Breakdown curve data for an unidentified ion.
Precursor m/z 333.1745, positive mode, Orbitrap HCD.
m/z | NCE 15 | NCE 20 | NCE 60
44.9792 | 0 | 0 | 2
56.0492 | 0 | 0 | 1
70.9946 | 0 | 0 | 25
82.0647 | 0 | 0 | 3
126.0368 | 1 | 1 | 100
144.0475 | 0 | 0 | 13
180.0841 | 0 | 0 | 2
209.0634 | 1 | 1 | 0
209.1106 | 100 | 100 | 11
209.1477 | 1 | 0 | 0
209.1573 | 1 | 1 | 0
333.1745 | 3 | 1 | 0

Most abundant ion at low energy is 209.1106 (C11H17N2S+); at high energy it is 126.0368 (C6H8NS+).
Ionization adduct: [M+H]+
What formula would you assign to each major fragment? 209.1106 C11H17N2S+; 126.0368 C6H8NS+
Suggest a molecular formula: C17H24N4OS
Structure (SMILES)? CCc1nc(CN2CCCCC2c2nnc(C3CCC3)o2)cs1
